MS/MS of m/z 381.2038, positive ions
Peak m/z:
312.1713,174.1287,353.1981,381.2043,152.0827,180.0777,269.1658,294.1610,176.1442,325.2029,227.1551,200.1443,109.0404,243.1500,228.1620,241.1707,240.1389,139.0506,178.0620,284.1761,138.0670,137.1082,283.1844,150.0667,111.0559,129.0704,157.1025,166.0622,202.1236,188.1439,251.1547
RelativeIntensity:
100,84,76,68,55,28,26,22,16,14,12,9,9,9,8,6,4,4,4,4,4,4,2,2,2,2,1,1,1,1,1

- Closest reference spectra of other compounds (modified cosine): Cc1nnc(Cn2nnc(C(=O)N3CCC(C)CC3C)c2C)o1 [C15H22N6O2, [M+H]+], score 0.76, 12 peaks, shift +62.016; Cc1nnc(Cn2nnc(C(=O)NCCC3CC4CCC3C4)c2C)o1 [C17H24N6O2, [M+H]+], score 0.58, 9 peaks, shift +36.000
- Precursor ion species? [M+H]+
- Formula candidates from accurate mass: C20H24N6O2 (+1.2 ppm), C17H25FN6O3 (-1.8 ppm), C28H25F (+6.6 ppm), C25H24N4 (-9.4 ppm); 64 CHNOPSFCl formulas within 10 ppm
- Top-ranked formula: C20H24N6O2
- Best-matching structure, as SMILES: Cc1nnc(Cn2nnc(C(=O)N3CCC(Cc4ccccc4)CC3)c2C)o1
- Instrument: Bruker timsTOF Pro 2
- CE: 20 eV
- Collision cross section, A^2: 200.4
